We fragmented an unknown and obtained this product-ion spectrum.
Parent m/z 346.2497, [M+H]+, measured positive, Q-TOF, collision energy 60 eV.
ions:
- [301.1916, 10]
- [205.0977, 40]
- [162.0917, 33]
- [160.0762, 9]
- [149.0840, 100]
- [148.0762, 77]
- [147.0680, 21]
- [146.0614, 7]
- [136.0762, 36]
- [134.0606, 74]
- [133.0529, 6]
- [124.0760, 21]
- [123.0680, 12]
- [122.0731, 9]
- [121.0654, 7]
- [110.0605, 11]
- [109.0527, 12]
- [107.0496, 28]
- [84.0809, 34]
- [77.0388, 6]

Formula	C20H31N3O2
Smiles	Cc1ccc(NC2CCN(C(N)=O)CC2)cc1OCC1CCCCC1
Name	4-{[3-(cyclohexylmethoxy)-4-methylphenyl]amino}piperidine-1-carboxamide
